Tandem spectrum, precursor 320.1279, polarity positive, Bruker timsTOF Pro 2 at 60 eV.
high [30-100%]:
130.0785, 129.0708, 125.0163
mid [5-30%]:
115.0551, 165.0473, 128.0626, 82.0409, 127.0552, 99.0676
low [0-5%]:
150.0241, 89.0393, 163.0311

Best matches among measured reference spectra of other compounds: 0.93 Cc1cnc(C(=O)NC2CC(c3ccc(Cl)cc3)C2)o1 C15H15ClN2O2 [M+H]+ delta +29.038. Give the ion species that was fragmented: [M+H]+. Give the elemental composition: C15H18ClN5O. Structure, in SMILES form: CNC(=O)NCc1cn(C2CCCc3ccc(Cl)cc32)nn1.
